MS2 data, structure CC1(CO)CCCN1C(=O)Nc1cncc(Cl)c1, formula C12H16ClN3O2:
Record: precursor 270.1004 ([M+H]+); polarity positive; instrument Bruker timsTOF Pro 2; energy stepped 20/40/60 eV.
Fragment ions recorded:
Strong [>30%] | 155.002
Medium [5-30%] | 116.108 / 119.025 / 270.101
Weak [<5%] | 91.030 / 99.081 / 99.995 / 111.995 / 129.022
